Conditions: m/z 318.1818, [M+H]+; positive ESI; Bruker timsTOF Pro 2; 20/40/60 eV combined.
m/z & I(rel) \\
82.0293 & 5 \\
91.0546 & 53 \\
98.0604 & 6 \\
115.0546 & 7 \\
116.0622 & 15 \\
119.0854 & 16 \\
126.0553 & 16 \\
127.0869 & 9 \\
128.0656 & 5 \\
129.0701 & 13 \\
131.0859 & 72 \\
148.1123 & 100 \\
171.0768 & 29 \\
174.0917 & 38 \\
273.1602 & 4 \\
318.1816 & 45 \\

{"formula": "C17H23N3O3", "smiles": "NC(=O)C1CCC(CNC(=O)N2CCc3ccccc3CC2)O1"}
